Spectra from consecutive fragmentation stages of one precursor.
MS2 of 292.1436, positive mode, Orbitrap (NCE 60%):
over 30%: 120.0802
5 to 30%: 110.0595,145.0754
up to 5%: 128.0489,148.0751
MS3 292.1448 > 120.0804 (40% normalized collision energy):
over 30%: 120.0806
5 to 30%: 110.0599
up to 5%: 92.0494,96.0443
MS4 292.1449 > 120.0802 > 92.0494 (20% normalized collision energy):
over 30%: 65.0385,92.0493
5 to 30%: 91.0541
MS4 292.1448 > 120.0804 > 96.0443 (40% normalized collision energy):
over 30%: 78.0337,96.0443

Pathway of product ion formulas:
C18H18N3O+ -(C10H8N2O)-> C8H10N+ -(C2H4)-> C6H6N+
Q: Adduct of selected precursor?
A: [M+H]+
Q: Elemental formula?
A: C18H17N3O
Q: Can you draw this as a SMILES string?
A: O=C(CCCc1ccccn1)Nc1cnc2ccccc2c1
